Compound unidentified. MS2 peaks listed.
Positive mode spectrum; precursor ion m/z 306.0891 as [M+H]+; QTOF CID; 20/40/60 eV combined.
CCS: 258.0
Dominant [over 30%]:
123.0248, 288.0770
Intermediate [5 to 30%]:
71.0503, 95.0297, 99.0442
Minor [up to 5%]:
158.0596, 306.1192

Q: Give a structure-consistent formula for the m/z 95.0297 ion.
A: C6H4F+
Q: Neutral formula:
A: C14H12FN3O4
Q: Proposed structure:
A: O=C(NC1CC(C(=O)O)C1)c1noc(-c2cccc(F)c2)n1
